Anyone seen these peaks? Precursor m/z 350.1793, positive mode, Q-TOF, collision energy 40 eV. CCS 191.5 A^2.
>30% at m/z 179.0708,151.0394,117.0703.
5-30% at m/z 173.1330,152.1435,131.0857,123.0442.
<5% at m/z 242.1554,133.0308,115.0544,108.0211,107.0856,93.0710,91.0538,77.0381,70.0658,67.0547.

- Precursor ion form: [M+H]+
- Give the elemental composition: C19H27NO3S
- Tentative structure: c1cc(C2(C(=O)NCC3CCS(=O)(=O)C3)CC2)ccc1C(C)(C)C
- Name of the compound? 1-(4-tert-butylphenyl)-N-[(1,1-dioxo-1lambda6-thiolan-3-yl)methyl]cyclopropane-1-carboxamide
